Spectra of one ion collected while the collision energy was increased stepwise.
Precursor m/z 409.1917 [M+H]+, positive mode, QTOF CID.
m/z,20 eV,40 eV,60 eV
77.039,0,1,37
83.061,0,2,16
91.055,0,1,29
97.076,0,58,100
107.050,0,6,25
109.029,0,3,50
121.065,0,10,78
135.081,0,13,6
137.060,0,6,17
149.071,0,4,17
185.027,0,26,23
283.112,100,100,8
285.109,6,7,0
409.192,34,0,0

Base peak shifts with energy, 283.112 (C13H19N2O3S+) first, then 97.076 (C5H9N2+) at the top of the ramp.
fragments: 283.112 C13H19N2O3S+, 185.027 C8H9O3S+, 149.071 C8H9N2O+, 121.065 C8H9O+, 107.050 C7H7O+, 97.076 C5H9N2+, 91.055 C7H7+, 83.061 C4H7N2+
formula: C19H28N4O4S
smiles: CCOc1ccc(S(=O)(=O)N2CCN(Cc3noc(C(C)(C)C)n3)CC2)cc1
